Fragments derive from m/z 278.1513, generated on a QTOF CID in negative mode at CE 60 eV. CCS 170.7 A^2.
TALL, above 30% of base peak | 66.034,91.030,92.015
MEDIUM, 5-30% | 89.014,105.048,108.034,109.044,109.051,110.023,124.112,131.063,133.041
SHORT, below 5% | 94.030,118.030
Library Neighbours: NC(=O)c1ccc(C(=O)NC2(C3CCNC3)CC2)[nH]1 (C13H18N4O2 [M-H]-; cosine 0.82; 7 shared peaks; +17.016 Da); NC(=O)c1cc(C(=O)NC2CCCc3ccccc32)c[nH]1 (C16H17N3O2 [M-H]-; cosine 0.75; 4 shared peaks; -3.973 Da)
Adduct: [M-H]-
Candidate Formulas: C14H21N3O3 (+1.0 ppm), C9H22ClN7O (+4.1 ppm), C14H24ClF2N (+7.3 ppm), C14H21F4N (-8.7 ppm), C12H20F3N3O (+9.8 ppm); 11 CHNOPSFCl formulas within 10 ppm
Formula: C14H21N3O3
Fragments: 92.015 C5H2NO-, 91.030 C5H3N2-, 66.034 C4H4N-
Groups: amide, morpholine
Smiles: CC(C)(C)C1CN(C(=O)c2ccc(C(N)=O)[nH]2)CCO1
Name: 5-(2-tert-butylmorpholine-4-carbonyl)-1H-pyrrole-2-carboxamide
